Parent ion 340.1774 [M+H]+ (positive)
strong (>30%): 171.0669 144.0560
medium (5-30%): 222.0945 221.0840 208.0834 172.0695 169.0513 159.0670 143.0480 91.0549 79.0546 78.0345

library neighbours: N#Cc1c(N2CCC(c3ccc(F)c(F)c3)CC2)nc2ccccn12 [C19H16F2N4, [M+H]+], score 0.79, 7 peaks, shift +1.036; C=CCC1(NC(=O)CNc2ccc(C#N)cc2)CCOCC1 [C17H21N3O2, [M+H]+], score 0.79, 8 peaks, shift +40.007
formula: C18H21N5O2
rdbe: 11
name: (2R,3S)-2-(1-{3-cyanoimidazo[1,2-a]pyridin-2-yl}piperidin-4-yl)oxolane-3-carboxamide
smiles: N#Cc1c(N2CCC(C3OCCC3C(N)=O)CC2)nc2ccccn12
instrument: Bruker timsTOF Pro 2
collision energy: 60 eV
ccs: 177.8
